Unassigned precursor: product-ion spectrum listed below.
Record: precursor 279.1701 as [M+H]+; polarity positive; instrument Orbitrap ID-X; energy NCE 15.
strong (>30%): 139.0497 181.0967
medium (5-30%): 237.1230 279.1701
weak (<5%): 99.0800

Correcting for [M+H]+, the parent compound comes out at 279.1701 - 1.0073 = 278.1628 Da.
There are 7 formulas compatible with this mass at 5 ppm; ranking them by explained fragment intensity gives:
C15H22N2O3 -0.8 ppm, 100%
C10H23ClN6O +2.3 ppm, 100%
C8H19FN8O2 +4.8 ppm, 27%
C8H22N8OS -3.3 ppm, 11%
C13H24F2N2S 0.0 ppm, 9%
Fragment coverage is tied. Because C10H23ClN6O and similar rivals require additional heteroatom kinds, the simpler C15H22N2O3 is chosen (-0.8 ppm; RDBE 6).
Fragment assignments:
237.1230 C12H17N2O3+, loss of propene (C3H6)
181.0967 C9H13N2O2+, loss of C6H10O
139.0497 C6H7N2O2+, loss of C9H16O
The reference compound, CC(C)Oc1cccc(C(=O)NC2(C)CCOCC2)n1, has the formula C15H22N2O3.
